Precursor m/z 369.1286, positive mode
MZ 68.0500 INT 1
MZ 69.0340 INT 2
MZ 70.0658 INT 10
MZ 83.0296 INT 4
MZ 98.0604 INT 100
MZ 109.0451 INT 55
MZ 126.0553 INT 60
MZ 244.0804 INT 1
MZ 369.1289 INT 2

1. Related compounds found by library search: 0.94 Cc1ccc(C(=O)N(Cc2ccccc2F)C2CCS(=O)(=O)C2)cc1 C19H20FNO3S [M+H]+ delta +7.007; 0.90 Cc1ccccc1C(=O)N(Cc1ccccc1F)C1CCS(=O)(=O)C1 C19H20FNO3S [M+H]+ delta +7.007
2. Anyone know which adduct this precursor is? [M+H]+
3. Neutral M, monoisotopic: 368.1206
4. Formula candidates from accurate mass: C17H21FN2O4S (+1.9 ppm), C17H16N6O4 (-5.4 ppm), C19H22ClFO4 (+6.1 ppm), C14H22F6O2S (-8.5 ppm), C13H17FN8O2S (+9.2 ppm); 117 CHNOPSFCl formulas within 10 ppm
5. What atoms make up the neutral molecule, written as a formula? C17H21FN2O4S
6. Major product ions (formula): 126.0553 C6H8NO2+; 109.0451 C7H6F+; 98.0604 C5H8NO+
7. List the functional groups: amide, lactam, sulfone, benzene ring, aryl fluoride
8. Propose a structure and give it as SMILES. O=C1CCCN1CC(=O)N(Cc1ccccc1F)C1CCS(=O)(=O)C1
9. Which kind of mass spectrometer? Bruker timsTOF Pro 2
10. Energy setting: stepped 20/40/60 eV
11. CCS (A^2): 181.0
